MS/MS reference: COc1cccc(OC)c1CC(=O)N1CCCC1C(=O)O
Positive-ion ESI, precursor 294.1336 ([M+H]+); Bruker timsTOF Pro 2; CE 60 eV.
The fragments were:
m/z = 70.066, ab = 6, id = C4H8N+ | m/z = 77.040, ab = 15, id = C6H5+ | m/z = 91.055, ab = 100, id = C7H7+ | m/z = 93.071, ab = 4, id = C7H9+ | m/z = 103.055, ab = 4, id = C8H7+ | m/z = 105.034, ab = 4, id = C7H5O+ | m/z = 106.042, ab = 4, id = C7H6O+ | m/z = 151.076, ab = 3, id = C9H11O2+
CCS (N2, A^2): 163.1
